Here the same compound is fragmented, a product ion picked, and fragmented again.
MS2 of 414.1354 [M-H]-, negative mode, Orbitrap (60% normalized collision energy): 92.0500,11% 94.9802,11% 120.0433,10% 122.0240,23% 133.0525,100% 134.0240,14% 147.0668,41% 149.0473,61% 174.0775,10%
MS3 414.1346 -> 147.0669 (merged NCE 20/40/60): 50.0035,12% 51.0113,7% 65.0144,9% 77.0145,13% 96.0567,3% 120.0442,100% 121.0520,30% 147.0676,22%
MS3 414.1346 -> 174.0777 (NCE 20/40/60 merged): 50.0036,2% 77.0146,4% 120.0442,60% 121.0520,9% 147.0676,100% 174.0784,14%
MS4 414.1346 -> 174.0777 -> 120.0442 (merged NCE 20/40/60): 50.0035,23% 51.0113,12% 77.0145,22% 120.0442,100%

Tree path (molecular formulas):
C18H20N7O3S- -(C11H13N3O3S)-> C7H7N4-
Neutral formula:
C18H21N7O3S
Output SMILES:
CC(=O)Nc1ccc(S(=O)(=O)N2CCN(c3cnn4c(C)nnc4c3)CC2)cc1
Identify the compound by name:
N-{4-[(4-{3-METHYL-[1,2,4]TRIAZOLO[4,3-B]PYRIDAZIN-7-YL}PIPERAZIN-1-YL)SULFONYL]PHENYL}ACETAMIDE
